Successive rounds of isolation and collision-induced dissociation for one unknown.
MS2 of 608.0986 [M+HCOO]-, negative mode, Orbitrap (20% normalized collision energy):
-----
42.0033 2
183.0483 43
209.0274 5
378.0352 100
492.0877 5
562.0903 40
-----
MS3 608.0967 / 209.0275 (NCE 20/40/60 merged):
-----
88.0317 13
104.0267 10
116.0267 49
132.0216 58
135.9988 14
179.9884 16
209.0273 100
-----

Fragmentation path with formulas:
C26H21F7NO6S-, minus C16H12F7NO3 gives C10H9O3S-
- What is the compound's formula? C25H20F7NO4S
- Chemical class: Biphenyls and derivatives
- Suggested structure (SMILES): CCS(=O)(=O)c1ccc(CC(=O)Nc2ccc(-c3ccc(C(O)(C(F)(F)F)C(F)(F)F)cc3F)cc2)cc1
